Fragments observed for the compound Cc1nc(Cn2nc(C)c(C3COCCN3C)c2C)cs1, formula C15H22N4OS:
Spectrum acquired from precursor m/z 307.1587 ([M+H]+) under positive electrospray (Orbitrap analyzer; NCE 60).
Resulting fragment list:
<peaks>
70.9951: 100
112.0219: 75 [C5H6NS+]
58.0653: 33 [C3H8N+]
130.0326: 22
44.9795: 13
109.0764: 5 [C6H9N2+]
123.0921: 5 [C7H11N2+]
164.1191: 4 [C9H14N3+]
56.0496: 3 [C3H6N+]
42.0340: 2 [C2H4N+]
</peaks>
